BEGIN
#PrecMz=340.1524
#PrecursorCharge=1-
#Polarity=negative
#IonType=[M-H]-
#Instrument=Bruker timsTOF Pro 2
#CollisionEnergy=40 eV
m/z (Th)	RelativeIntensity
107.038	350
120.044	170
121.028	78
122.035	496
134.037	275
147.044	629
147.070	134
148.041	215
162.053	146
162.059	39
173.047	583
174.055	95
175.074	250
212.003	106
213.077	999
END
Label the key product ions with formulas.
213.077 C11H9N4O-; 175.074 C7H7N6-; 134.037 C6H4N3O-; 122.035 C5H4N3O-; 107.038 C4H3N4-
Composition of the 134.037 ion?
C6H4N3O-
Assigned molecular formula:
C16H19N7O2
Substructures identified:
amide; methoxy; aniline nitrogen; benzene ring; pyrazole
Annotation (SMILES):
COc1ccccc1NC(=O)c1c(C)n[nH]c1NCc1cnn(C)n1
